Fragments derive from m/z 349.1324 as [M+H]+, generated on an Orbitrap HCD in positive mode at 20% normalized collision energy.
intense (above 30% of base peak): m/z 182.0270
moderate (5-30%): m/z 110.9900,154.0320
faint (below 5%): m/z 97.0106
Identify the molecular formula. C16H20N4O3S. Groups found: amide, piperidine, thiophene. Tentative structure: Cc1noc(C2CCN(C(=O)CN(C)C(=O)c3cccs3)CC2)n1.
